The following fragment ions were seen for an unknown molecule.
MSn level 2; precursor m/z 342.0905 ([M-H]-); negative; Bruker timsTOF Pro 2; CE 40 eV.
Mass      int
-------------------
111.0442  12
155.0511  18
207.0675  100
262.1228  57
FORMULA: C19H18ClNO3
SMILES: N(C(=O)c1cc(-c2ccccc2)ccc1Cl)C(CC1CC1)C(=O)O
